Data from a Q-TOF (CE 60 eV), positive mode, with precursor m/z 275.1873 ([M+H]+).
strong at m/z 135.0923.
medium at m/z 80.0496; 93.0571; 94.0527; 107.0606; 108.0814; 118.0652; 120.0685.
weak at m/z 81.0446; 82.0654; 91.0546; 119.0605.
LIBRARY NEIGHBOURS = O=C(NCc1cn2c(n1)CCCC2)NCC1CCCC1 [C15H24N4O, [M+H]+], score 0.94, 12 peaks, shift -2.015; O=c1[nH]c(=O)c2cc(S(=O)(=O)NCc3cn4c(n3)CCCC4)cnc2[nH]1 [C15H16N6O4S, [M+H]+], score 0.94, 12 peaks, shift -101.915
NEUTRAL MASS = 274.1794
FORMULA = C15H22N4O
FRAGMENTS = 135.0923 C8H11N2+, 120.0685 C7H8N2+, 118.0652 C8H8N+, 108.0814 C7H10N+, 107.0606 C6H7N2+, 94.0527 C5H6N2+, 93.0571 C6H7N+, 80.0496 C5H6N+
SMILES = C=CCN(CC=C)C(=O)NCc1cn2c(n1)CCCC2
NAME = 1-({5H,6H,7H,8H-imidazo[1,2-a]pyridin-2-yl}methyl)-3,3-bis(prop-2-en-1-yl)urea
